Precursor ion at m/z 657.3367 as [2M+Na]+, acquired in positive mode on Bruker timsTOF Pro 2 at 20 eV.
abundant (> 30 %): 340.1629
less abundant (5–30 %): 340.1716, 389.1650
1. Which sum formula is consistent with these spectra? C17H23N3O3
2. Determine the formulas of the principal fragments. 340.1629 C17H23N3NaO3+
3. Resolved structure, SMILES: CCn1c(NC(=O)C2(COC)CCOCC2)nc2ccccc21
